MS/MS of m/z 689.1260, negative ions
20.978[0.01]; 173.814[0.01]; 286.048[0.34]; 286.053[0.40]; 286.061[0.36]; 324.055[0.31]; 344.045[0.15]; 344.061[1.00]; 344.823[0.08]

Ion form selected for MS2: [2M-H]-
Which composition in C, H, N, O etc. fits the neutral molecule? C14H16FNO6S
What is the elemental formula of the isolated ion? C28H31F2N2O12S2-
MS2 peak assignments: 344.061 C14H15FNO6S-, 324.055 C14H14NO6S-
Putative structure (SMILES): O=C(O)COc1ccc(S(=O)(=O)NCC2=CCCOC2)cc1F
Record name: 2-(4-{[(5,6-dihydro-2H-pyran-3-yl)methyl]sulfamoyl}-2-fluorophenoxy)acetic acid
Instrument: Bruker timsTOF Pro 2
Collision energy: 20 eV
CCS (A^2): 245.9
